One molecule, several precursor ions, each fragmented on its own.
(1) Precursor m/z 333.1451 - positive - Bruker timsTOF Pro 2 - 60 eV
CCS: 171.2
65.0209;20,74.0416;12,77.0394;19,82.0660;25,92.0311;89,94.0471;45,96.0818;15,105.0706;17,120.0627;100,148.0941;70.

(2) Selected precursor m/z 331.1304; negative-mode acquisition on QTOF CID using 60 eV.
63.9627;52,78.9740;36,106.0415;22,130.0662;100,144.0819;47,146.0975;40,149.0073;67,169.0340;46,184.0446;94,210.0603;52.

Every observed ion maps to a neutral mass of 332.1378 from 333.1451 as [M+H]+; 332.1377 from 331.1304 as [M-H]-.
Formula	C15H22F2N2O2S
Fragments	from the [M-H]- precursor, 210.0603 C10H12NO2S-; 184.0446 C8H10NO2S-; 169.0340 C8H9O2S-; 78.9740 HNO2S-; 63.9627 O2S-
Smiles	CCc1ccccc1S(=O)(=O)NC1CCN(CC(F)F)CC1
